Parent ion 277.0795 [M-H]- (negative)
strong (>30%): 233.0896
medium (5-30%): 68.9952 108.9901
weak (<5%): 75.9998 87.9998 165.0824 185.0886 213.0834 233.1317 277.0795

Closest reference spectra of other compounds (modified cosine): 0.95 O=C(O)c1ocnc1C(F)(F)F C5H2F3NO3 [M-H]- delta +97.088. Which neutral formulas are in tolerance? C16H16ClFO (-2.1 ppm), C8H18Cl2F2N4 (-3.2 ppm), C11H13F3N2O3 (-3.8 ppm), C17H11FN2O (+4.4 ppm), C10H19N2O3PS (+4.9 ppm); 19 CHNOPSFCl formulas within 5 ppm. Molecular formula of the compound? C11H13F3N2O3. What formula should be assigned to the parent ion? C11H12F3N2O3-. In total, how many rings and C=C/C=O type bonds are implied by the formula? 5. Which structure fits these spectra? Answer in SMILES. C(=O)(O)c1oc(N2CCCC(C)C2)nc1C(F)(F)F. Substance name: 2-(3-Methylpiperidin-1-yl)-4-(trifluoromethyl)oxazole-5-carboxylic acid. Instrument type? Orbitrap ID-X. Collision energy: NCE 15/20/60 merged.
